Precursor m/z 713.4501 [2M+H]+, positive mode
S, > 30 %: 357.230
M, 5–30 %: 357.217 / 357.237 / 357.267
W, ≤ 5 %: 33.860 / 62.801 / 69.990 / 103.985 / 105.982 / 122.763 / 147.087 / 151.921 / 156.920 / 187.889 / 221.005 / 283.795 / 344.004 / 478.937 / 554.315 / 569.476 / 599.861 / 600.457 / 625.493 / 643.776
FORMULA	C20H28N4O2
SMILES	CC(C)Oc1cccc(CNCC2CC(=O)N(C)C2c2nccn2C)c1
INSTRUMENT	Bruker timsTOF Pro 2
COLLISION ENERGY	20 eV
CCS	285.8
